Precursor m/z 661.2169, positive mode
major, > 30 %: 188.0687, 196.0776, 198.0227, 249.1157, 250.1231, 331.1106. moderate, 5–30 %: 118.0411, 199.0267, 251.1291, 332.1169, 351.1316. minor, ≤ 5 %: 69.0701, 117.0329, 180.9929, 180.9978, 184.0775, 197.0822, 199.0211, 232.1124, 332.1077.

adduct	[2M+H]+
formula	C17H18N2O3S
fragments	250.1231 C17H16NO+; 232.1124 C17H14N+; 198.0227 C8H8NO3S+
rdbe	10
name	4-methyl-2-(4-methyl-2,3-dihydro-1H-indole-1-carbonyl)benzene-1-sulfonamide
smiles	Cc1ccc(S(N)(=O)=O)c(C(=O)N2CCc3c(C)cccc32)c1
instrument	Bruker timsTOF Pro 2
collision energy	60 eV
ccs	243.8
